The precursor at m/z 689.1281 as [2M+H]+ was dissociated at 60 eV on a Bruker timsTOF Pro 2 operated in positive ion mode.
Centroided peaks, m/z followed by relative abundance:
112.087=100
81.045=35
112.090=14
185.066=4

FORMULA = C14H15Cl2FN4O
SMILES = CC(NC(=O)N(C)Cc1cc[nH]n1)c1cc(F)c(Cl)cc1Cl
